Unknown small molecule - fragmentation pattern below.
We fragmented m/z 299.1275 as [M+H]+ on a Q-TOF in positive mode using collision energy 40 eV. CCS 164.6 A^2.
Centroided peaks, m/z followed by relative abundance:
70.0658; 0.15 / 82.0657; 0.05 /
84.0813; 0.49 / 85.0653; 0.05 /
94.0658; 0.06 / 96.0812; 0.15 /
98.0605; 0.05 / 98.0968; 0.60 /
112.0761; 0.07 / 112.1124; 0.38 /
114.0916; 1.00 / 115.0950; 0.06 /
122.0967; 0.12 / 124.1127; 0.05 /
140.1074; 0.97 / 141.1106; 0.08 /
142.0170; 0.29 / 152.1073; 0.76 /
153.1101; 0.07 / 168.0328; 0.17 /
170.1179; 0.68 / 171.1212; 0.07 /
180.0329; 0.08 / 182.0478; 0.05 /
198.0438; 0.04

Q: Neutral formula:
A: C13H19ClN4O2
Q: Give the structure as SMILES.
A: n1cc(Cl)cnc1NCC1(CO)COCC2CCCN21
Q: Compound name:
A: [(4R,8aS)-4-{[(5-chloropyrimidin-2-yl)amino]methyl}-hexahydro-1H-pyrrolo[2,1-c][1,4]oxazin-4-yl]methanol
